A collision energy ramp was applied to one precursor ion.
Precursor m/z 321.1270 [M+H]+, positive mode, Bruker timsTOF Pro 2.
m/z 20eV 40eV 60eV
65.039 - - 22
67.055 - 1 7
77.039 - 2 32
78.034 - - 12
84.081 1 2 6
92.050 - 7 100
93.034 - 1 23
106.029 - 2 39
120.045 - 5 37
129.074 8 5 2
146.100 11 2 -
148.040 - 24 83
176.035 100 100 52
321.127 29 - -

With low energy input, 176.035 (C9H6NO3+) is the prominent product ion; with high energy input, 92.050 (C6H6N+) is.
Q: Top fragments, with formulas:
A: 176.035 C9H6NO3+, 148.040 C8H6NO2+, 146.100 C7H16NS+, 120.045 C7H6NO+, 106.029 C6H4NO+, 93.034 C6H5O+, 92.050 C6H6N+, 78.034 C5H4N+
Q: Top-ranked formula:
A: C16H20N2O3S
Q: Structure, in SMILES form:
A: CCSC1CCCC1NC(=O)c1cccc2c1NC(=O)CO2
